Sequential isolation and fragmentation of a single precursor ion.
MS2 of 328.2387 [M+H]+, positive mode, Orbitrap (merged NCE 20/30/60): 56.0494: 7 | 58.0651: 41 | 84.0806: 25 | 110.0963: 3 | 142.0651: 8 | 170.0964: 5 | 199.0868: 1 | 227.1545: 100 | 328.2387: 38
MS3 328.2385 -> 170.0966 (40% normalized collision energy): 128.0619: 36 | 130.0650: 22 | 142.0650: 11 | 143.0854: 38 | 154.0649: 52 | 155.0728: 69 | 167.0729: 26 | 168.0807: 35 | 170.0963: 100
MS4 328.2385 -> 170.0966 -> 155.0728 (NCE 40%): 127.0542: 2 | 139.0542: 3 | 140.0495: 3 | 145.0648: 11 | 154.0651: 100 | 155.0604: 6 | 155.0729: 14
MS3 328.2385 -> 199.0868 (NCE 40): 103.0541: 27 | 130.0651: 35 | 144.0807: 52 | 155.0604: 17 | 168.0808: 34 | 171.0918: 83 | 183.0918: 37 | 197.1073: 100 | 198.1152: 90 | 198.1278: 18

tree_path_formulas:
C20H30N3O+ -(C8H18N2O)-> C12H12N+ -(CH3)-> C11H9N+
Neutral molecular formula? C20H29N3O. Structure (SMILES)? CCC(C)NC(=O)C(C)N1CCC(c2c[nH]c3ccccc23)CC1.
